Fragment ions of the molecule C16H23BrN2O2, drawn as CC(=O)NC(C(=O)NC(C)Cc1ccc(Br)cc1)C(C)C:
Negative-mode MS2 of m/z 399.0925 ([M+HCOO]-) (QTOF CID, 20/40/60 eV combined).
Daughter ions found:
353.088 | 100 / 311.077 | 7 / 183.115 | 4 / 168.967 | 6 / 157.098 | 43
141.103 | 9 / 139.088 | 3 / 115.088 | 18 / 78.920 | 24
CCS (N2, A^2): 184.3
